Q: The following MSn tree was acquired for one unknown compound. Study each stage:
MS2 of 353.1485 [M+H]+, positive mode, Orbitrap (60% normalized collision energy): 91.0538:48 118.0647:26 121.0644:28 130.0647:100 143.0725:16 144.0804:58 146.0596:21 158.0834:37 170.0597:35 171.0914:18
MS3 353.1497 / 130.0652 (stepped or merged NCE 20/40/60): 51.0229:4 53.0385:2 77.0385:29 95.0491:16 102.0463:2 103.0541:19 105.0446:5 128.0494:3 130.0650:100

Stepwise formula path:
C20H21N2O4+, minus C11H13NO4 gives C9H8N+
Formula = C20H20N2O4
Class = Amino acids, peptides, and analogues
Smiles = Cc1ccccc1OCC(=O)NC(Cc1c[nH]c2ccccc12)C(=O)O
